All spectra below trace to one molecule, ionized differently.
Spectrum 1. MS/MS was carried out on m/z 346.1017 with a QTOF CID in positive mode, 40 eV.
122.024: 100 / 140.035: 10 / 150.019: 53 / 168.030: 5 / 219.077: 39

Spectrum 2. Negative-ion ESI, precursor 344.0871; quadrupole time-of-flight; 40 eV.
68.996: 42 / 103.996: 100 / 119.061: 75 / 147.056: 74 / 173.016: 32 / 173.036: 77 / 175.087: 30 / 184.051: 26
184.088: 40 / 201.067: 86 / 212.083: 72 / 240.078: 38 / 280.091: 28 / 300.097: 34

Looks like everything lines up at 345.0944 from 346.1017 as [M+H]+, 345.0944 from 344.0871 as [M-H]- neutral.
1. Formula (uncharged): C14H14F3N3O4
2. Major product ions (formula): from the [M+H]+ precursor, 219.077 C11H11N2O3+; 150.019 C7H4NO3+
3. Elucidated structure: C(=O)(c1ccc(C(=O)O)cn1)N1CCCC1C(=O)NCC(F)(F)F
